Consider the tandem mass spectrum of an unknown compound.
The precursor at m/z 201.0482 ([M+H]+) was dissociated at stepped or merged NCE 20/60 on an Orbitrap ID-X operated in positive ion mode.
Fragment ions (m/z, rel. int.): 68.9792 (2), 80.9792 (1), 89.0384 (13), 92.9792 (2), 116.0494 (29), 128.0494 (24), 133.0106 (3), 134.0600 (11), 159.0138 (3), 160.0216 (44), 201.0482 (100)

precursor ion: C11H9N2S+
formula: C11H8N2S
name: MTEP
smiles: Cc1nc(C#Cc2cccnc2)cs1
